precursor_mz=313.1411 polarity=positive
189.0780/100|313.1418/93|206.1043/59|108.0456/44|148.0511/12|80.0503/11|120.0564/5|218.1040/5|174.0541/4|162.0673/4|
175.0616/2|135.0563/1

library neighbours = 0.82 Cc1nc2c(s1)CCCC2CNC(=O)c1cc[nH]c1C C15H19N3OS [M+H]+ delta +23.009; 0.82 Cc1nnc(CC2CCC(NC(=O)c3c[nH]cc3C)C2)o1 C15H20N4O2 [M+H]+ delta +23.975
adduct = [M+H]+
formula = C15H16N6O2
fragments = 206.1043 C9H12N5O+, 189.0780 C9H9N4O+, 108.0456 C6H6NO+
smiles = c1cc(CNC(=O)c2cn(C)nc2-c2cnn(C)c2)cnc1O
name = N-[(6-hydroxypyridin-3-yl)methyl]-1,1'-dimethyl-1H,1'H-[3,4'-bipyrazole]-4-carboxamide
instrument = Bruker timsTOF Pro 2
collision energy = 20/40/60 eV combined
ccs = 167.0
